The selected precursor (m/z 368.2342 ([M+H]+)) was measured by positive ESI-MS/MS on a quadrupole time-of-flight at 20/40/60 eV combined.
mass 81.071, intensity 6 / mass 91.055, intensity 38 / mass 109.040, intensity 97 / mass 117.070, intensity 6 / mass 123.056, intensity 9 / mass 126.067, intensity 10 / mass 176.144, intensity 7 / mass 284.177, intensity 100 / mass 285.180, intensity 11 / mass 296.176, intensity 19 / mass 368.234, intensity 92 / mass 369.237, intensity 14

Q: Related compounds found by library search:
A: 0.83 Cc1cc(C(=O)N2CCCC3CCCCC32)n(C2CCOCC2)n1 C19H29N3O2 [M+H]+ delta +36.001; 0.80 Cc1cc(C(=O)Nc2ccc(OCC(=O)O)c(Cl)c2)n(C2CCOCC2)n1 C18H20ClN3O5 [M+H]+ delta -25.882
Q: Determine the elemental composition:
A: C22H29N3O2
Q: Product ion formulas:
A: 296.176 C18H22N3O+, 284.177 C17H22N3O+, 176.144 C12H18N+, 126.067 C5H8N3O+, 123.056 C6H7N2O+, 117.070 C9H9+, 109.040 C5H5N2O+, 91.055 C7H7+
Q: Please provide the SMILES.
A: Cc1cc(C(=O)NCC2CCCC2c2ccccc2)n(C2CCOCC2)n1
